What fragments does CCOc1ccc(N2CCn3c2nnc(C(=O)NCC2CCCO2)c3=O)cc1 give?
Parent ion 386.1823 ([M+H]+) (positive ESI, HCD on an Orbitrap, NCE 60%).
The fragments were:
(303.1088,184)
(284.1144,21)
(257.1021,24)
(229.0720,324)
(211.0614,42)
(203.1051,97)
(202.0972,118)
(202.0608,33)
(201.0769,107)
(176.0944,48)
(175.0739,308)
(174.0661,1000)
(148.0629,74)
(147.0551,61)
(134.0598,116)
(106.0649,23)
(91.0540,44)
(85.0646,44)
(67.0541,37)
(43.0178,34)
